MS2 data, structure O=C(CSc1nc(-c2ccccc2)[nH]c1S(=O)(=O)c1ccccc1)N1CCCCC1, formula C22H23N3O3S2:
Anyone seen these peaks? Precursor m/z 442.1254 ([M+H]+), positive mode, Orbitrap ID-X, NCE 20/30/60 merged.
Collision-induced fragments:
84.080|17 "C5H10N+"
86.096|80 "C5H12N+"
91.054|19
105.033|13
125.005|18 "C6H5OS+"
126.091|46 "C7H12NO+"
144.068|18 "C9H8N2+"
162.037|34
176.040|15 "C9H8N2S+"
329.041|13 "C16H13N2O2S2+"
357.036|100 "C17H13N2O3S2+"
442.125|74 "C22H24N3O3S2+"
